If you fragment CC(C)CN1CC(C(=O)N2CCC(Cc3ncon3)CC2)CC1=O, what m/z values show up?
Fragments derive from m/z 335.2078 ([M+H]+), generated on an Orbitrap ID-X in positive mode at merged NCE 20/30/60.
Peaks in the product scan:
(44.0493 3) (C2H6N+)
(57.0697 27) (C4H9+)
(84.0441 2) (C4H6NO+)
(86.0961 100) (C5H12N+)
(168.1130 3) (C8H14N3O+)
(224.1631 2)
(250.1187 42) (C12H16N3O3+)
(292.2023 2) (C16H26N3O2+)
(335.2080 25) (C17H27N4O3+)
